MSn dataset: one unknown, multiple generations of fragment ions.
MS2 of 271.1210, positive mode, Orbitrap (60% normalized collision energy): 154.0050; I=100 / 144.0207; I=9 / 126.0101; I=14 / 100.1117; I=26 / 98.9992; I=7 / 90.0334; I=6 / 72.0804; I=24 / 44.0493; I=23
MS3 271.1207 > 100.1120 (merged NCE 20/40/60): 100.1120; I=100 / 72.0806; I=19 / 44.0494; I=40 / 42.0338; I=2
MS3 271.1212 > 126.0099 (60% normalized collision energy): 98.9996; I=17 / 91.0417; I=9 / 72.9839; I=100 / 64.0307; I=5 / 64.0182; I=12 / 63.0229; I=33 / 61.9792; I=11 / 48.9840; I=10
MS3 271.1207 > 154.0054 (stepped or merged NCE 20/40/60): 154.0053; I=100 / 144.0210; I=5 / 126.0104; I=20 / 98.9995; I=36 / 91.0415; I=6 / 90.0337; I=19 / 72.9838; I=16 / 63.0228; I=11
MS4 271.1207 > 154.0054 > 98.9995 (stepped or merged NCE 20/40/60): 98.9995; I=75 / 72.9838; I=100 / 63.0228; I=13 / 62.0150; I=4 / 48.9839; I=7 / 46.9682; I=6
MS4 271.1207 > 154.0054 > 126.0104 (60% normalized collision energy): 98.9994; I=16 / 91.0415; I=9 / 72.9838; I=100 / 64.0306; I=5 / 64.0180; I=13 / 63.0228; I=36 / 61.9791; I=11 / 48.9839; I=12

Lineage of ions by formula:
C13H20ClN2O2+ -(C7H6ClNO2)-> C6H14N+
C13H20ClN2O2+ -(C7H15NO2)-> C6H5ClN+
C13H20ClN2O2+ -(C6H15NO)-> C7H5ClNO+ -(C2HNO)-> C5H4Cl+
C13H20ClN2O2+ -(C6H15NO)-> C7H5ClNO+ -(CO)-> C6H5ClN+
How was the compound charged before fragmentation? [M+H]+. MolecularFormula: C13H19ClN2O2. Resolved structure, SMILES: CCN(CC)CCOC(=O)c1ccc(N)cc1Cl. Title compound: Chloroprocaine.
